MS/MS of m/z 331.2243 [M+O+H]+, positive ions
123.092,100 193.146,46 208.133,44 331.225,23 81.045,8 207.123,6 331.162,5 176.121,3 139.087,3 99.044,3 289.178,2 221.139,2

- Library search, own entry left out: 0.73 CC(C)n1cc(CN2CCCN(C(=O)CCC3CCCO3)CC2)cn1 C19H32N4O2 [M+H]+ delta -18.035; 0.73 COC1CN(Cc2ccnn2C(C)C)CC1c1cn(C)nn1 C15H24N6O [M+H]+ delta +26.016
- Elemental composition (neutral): C17H26N6
- Give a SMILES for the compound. C1CCN(Cc2cncn2C(C)C)C1c1ccc(N(C)C)nn1
- Which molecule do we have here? N,N-dimethyl-6-(1-{[1-(propan-2-yl)-1H-imidazol-5-yl]methyl}pyrrolidin-2-yl)pyridazin-3-amine
- MS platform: Bruker timsTOF Pro 2
- Energy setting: 20 eV
- CCS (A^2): 176.4
